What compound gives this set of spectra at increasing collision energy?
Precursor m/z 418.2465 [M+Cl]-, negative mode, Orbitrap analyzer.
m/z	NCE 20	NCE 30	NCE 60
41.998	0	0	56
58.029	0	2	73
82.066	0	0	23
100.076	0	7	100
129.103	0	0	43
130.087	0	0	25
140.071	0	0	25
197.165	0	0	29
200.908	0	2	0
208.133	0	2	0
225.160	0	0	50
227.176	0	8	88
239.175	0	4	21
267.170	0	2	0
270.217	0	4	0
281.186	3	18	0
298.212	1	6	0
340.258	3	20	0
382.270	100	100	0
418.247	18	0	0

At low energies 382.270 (C20H36N3O4-) dominates the spectrum; 100.076 (C5H10NO-) does so at high energies.
Fragments: 382.270 C20H36N3O4-, 340.258 C18H34N3O3-, 281.186 C15H25N2O3-, 239.175 C13H23N2O2-, 227.176 C12H23N2O2-, 225.160 C12H21N2O2-, 197.165 C11H21N2O-, 140.071 C7H10NO2-
Formula: C20H37N3O4
Class: Carboxylic acids and derivatives / Amino acids, peptides, and analogues
Smiles: CCCCC(C=O)NC(=O)C(CC(C)C)NC(=O)C(CC(C)C)NC(C)=O
Name: Calpain inhibitor I
